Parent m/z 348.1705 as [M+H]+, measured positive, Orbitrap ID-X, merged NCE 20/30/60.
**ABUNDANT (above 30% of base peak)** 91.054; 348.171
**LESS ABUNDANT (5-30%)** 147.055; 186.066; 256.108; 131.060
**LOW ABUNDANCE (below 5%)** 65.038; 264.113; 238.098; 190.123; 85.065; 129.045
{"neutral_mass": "347.1634", "precursor_ion": "C21H22N3O2+", "fragments": "256.108 C14H14N3O2+, 186.066 C10H8N3O+, 91.054 C7H7+", "neutral_losses": "C7H8 (toluene) to 256.108", "diagnostic_ions": "91.054 = benzyl/tropylium", "formula": "C21H21N3O2", "rdbe": "13", "groups": "amide, benzene ring, pyridine", "smiles": "c1cnc2c(C(=O)N(Cc3ccccc3)CC3CCCO3)nccc2c1"}
